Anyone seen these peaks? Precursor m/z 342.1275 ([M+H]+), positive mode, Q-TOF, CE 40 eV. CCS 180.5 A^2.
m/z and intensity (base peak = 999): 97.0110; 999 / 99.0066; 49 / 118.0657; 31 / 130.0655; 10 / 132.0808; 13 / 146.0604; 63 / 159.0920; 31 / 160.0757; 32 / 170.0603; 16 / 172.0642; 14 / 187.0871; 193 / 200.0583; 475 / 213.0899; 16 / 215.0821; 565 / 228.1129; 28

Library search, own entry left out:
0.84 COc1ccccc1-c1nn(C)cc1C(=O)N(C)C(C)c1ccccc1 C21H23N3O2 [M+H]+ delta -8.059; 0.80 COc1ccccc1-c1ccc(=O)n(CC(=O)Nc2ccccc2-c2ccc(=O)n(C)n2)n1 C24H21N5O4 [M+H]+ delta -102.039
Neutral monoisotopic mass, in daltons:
341.1198
Chemical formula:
C18H19N3O2S
Assign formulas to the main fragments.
215.0821 C12H11N2O2+; 200.0583 C11H8N2O2+; 97.0110 C5H5S+
Any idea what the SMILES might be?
c1(CN(C)C(=O)c2cn(C)nc2-c2ccccc2OC)ccsc1
